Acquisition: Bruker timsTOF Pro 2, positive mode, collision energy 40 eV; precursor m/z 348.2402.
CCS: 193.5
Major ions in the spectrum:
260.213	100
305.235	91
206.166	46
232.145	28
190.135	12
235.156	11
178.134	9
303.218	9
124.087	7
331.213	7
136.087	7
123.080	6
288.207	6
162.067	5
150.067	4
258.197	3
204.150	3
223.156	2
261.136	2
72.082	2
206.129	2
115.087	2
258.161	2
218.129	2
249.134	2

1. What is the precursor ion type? [M+H]+
2. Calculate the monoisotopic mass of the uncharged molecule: 347.2321
3. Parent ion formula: C18H30N5O2+
4. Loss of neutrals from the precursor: CHNO (isocyanic acid) to 305.235; CH3NO (formamide (or NH3 + CO)) to 303.218
5. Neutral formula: C18H29N5O2
6. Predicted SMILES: N(C(N)=O)C(CCC)C(=O)Nc1cnc(N2CCCCC2C)c(C)c1
